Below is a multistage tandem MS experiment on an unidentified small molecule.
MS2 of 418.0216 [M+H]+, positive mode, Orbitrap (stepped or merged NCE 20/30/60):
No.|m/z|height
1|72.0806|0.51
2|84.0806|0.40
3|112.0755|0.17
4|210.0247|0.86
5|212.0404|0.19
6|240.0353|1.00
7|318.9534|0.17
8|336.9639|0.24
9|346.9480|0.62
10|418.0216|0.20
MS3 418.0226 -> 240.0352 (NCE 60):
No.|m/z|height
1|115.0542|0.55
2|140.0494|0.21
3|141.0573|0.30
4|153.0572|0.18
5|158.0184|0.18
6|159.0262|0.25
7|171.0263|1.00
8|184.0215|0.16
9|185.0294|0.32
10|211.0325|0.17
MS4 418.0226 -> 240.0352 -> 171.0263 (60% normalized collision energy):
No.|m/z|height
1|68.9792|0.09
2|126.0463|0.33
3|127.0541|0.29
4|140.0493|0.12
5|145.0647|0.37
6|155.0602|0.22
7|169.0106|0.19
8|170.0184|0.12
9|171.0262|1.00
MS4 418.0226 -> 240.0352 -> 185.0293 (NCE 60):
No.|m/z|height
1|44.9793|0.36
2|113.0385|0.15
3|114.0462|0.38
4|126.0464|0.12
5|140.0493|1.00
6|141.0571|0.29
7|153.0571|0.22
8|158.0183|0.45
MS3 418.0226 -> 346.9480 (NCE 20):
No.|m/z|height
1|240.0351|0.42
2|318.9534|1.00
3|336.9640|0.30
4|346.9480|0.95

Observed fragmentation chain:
C18H17BrN3O2S+ -(C4H9N)-> C14H8BrN2O2S+
formula: C18H16BrN3O2S
smiles: O=C(Cn1cnc2scc(-c3ccc(Br)cc3)c2c1=O)N1CCCC1
